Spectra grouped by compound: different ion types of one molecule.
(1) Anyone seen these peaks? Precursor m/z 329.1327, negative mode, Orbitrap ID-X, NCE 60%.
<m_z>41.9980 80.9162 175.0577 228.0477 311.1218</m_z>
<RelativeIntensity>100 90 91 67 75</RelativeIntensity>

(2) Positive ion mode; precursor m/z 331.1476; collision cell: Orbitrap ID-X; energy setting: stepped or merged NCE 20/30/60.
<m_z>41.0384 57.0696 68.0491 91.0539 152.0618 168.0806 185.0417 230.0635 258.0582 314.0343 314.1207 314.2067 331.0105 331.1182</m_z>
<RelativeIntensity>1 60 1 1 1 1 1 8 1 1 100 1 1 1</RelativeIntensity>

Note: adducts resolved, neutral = 330.1400 from 329.1327 as [M-H]-; 330.1403 from 331.1476 as [M+H]+.
{"formula": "C18H22N2O2S", "fragments": "from the [M-H]- precursor, 311.1218 C18H19N2OS-, 228.0477 C13H10NOS-, 41.9980 CNO-", "smiles": "Cc1c(Cc2ccccc2)sc(NC(=O)C(C)(C)C)c1C(N)=O", "name": "5-benzyl-2-[(2,2-dimethylpropanoyl)amino]-4-methyl-3-thiophenecarboxamide"}
